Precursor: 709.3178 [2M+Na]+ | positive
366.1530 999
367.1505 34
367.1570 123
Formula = C17H21N5O3
Precursor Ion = C34H42N10NaO6+
Fragments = 366.1530 C17H21N5NaO3+
Instrument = Bruker timsTOF Pro 2
Collision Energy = 20 eV
Ccs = 282.7
